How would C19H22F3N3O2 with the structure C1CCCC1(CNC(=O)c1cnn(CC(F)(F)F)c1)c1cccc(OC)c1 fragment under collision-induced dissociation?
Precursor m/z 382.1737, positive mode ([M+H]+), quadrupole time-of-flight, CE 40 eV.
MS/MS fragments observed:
81.0705 37
91.0547 30
121.0652 350
151.0479 22
177.0276 999
194.0544 130
